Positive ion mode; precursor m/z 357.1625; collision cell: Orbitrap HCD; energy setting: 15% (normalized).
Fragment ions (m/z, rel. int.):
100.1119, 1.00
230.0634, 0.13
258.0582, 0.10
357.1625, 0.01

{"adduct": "[M+H]+", "formula": "C20H24N2O2S", "fragments": "258.0582 C14H12NO2S+, 230.0634 C13H12NOS+, 100.1119 C6H14N+", "smiles": "CC(C)C1CN(C(=O)C(Cc2ccccc2)NC(=O)c2cccs2)C1"}
